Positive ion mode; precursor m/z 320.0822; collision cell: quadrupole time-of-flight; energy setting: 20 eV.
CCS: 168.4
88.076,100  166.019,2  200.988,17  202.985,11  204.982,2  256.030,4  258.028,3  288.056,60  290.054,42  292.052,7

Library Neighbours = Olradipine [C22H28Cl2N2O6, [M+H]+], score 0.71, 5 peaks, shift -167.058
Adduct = [M+H]+
Formula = C14H19Cl2NO3
Precursor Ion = C14H20Cl2NO3+
Fragments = 288.056 C13H16Cl2NO2+, 256.030 C12H12Cl2NO+, 200.988 C9H7Cl2O+, 88.076 C4H10NO+
Smiles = COC(CN(C)C1c2cc(Cl)cc(Cl)c2CC1O)OC
